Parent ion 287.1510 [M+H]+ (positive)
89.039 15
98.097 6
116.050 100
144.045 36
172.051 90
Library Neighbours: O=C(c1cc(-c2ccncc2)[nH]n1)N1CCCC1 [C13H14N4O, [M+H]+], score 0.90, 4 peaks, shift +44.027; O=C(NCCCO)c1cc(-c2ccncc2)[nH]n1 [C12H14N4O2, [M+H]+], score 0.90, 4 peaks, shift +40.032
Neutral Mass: 286.1430
Formula: C15H18N4O2
Fragments: 172.051 C9H6N3O+, 98.097 C6H12N+
Groups: amide, alcohol, pyridine, piperidine, pyrazole
Smiles: CC1(O)CCN(C(=O)c2cc(-c3ccncc3)[nH]n2)CC1
Instrument: Bruker timsTOF Pro 2
Collision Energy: 40 eV
Ccs: 176.1
